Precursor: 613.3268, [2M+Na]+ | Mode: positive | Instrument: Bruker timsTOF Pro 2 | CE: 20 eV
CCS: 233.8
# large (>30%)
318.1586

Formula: C18H21N3O
